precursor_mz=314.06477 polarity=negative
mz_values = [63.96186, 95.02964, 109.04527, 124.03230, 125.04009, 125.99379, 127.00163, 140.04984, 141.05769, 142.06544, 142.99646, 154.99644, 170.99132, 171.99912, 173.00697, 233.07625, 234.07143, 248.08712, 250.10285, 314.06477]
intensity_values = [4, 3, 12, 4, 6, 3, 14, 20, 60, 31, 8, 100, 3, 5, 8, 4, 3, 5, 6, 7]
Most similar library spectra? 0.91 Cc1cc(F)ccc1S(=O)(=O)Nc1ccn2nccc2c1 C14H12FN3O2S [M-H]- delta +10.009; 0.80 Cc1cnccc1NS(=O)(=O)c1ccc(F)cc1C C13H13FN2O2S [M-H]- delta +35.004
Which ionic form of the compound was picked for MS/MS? [M-H]-
Q: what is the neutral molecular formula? C17H14FNO2S
Key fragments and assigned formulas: 142.06544 C10H8N-; 141.05769 C10H7N-; 140.04984 C10H6N-; 127.00163 C6H4FS-; 125.99379 C6H3FS-; 109.04527 C7H6F-; 95.02964 C6H4F-; 63.96186 O2S-
Which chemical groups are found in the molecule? aniline nitrogen, sulfonamide, benzene ring, aryl fluoride
Please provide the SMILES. Cc1cc(F)ccc1S(=O)(=O)Nc1cccc2ccccc12
MS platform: Orbitrap ID-X
CE: NCE 60%
